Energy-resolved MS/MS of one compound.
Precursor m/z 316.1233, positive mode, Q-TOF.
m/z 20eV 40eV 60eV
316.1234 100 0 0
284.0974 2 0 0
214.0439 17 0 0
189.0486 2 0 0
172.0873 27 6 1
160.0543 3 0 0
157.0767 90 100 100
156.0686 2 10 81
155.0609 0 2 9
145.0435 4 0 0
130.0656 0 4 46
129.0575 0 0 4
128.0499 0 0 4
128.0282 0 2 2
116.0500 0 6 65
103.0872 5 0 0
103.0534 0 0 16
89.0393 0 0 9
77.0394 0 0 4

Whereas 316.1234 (C15H18N5OS+) is the most intense fragment under gentle conditions, 157.0767 (C10H9N2+) prevails under harsh ones.
Fragmented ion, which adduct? [M+H]+
Assign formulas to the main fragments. 214.0439 C11H8N3S+, 172.0873 C10H10N3+, 157.0767 C10H9N2+, 156.0686 C10H8N2+
Predicted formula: C15H17N5OS
Give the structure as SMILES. COCCc1nsc(NCc2ccccc2-c2ncc[nH]2)n1
